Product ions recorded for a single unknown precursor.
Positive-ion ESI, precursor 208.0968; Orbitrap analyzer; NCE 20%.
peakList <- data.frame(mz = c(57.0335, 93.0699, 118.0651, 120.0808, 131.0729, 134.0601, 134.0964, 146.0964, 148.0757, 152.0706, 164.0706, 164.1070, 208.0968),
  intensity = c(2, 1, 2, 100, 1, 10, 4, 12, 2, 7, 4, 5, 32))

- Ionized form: [M+H]+
- List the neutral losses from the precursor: CO2 (carbon dioxide) to 164.1070, C3H6O2 (C3H6O2 (methyl acetate or propionic acid)) to 134.0601
- Formula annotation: C11H13NO3
- Library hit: Toloxatone
- Top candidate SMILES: Cc1cccc(N2CC(CO)OC2=O)c1
